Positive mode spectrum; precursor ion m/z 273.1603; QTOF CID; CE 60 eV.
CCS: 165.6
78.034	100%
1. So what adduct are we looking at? [M+H-NH3]+
2. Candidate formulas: C9H23N9S (-0.5 ppm), C16H23N3O2 (+1.9 ppm), C15H28ClNO2 (-4.4 ppm); 9 CHNOPSFCl formulas within 10 ppm
3. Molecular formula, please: C16H23N3O2
4. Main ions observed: 78.034 C5H4N+
5. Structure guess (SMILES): NC(=O)CN(CCC1CCCCC1)C(=O)c1ccccn1
